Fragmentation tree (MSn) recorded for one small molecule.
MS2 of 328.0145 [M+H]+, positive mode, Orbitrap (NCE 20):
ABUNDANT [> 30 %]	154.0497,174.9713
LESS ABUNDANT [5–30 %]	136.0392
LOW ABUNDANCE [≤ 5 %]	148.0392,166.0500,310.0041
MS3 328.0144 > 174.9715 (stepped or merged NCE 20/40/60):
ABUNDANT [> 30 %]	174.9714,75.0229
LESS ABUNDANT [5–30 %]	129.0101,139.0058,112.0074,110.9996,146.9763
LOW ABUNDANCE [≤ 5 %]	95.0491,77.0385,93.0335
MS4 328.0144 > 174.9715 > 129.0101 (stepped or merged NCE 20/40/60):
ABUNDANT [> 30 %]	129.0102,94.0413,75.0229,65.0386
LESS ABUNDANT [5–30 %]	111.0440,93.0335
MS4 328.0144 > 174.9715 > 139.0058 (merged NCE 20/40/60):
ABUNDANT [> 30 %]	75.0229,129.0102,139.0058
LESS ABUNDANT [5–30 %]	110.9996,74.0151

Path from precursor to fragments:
C14H12Cl2NO4+ -(C7H7NO3)-> C7H5Cl2O+
What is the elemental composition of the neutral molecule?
C14H11Cl2NO4
Can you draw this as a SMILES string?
c1c(Cl)cc(CNc2ccc(C(=O)O)c(O)c2)c(O)c1Cl
